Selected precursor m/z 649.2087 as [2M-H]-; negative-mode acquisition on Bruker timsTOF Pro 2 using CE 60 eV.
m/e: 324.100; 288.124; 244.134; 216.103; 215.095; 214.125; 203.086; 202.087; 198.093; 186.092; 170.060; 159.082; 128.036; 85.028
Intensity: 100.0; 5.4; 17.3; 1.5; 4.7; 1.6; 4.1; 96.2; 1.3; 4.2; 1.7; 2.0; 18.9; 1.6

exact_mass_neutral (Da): 325.1081
State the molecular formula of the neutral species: C16H20ClNO4
Identify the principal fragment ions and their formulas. 324.100 C16H19ClNO4-; 288.124 C16H18NO4-; 244.134 C15H18NO2-; 202.087 C12H12NO2-; 186.092 C12H12NO-; 128.036 C5H6NO3-
Suggested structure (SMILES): C(C)C(NC(=O)C1(c2ccccc2Cl)CCOCC1)C(=O)O
Annotated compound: 2-{[4-(2-chlorophenyl)oxan-4-yl]formamido}butanoic acid
